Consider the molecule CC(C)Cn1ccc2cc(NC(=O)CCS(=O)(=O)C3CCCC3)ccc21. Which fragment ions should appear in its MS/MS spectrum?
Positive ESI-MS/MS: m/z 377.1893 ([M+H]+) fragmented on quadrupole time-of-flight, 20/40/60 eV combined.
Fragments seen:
    (377.1897, 806)
    (243.1499, 999)
    (225.1390, 167)
    (201.1392, 98)
    (189.1394, 659)
    (187.1239, 115)
    (187.0874, 123)
    (145.0766, 152)
    (133.0765, 255)
    (120.9958, 486)
    (102.9852, 400)
    (74.9900, 94)
